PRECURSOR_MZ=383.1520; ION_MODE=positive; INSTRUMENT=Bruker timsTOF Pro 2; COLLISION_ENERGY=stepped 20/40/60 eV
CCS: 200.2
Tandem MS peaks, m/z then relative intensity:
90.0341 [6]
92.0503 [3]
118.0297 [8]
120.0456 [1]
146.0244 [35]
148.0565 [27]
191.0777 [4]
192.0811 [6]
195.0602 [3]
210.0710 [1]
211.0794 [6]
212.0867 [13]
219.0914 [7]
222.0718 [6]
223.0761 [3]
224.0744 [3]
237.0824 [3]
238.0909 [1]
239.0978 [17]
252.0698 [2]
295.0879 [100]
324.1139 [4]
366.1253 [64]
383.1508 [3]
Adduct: [M+H]+
Neutral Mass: 382.1441
Formula: C20H19FN4O3
Groups: amide; benzene ring; indole; aryl fluoride
Name: 3-({3-[2-(5-fluoro-1H-indol-3-yl)acetamido]phenyl}formamido)propanamide
Smiles: NC(=O)CCNC(=O)c1cccc(NC(=O)Cc2c[nH]c3ccc(F)cc23)c1
